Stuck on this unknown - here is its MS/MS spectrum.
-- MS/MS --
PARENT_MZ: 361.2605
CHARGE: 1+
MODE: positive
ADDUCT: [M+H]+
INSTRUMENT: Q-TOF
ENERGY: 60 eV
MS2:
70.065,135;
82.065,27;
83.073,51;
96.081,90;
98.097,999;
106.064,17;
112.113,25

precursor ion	C20H33N4O2+
fragments	98.097 C6H12N+; 96.081 C6H10N+; 83.073 C5H9N+; 70.065 C4H8N+
formula	C20H32N4O2
rdbe	7
groups	carboxylic acid; tertiary amine; aniline nitrogen; pyridine; piperidine
smiles	CN1CCC(N2CCC(CCN(C)c3cccc(C(=O)O)n3)CC2)CC1
name	6-[methyl(2-{1'-methyl-[1,4'-bipiperidin]-4-yl}ethyl)amino]pyridine-2-carboxylic acid
